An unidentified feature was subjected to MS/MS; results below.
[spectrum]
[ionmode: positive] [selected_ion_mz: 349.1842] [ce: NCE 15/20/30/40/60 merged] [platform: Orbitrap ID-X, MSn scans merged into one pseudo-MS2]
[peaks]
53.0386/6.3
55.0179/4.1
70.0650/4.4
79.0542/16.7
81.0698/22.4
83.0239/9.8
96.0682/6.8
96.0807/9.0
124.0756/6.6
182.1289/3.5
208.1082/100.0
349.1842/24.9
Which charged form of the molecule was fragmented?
[M+H]+
Give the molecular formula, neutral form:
C15H23F3N4O2
Identify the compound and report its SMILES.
Cc1noc(CC2CCCN(C(=O)NC(C(C)C)C(F)(F)F)C2)n1
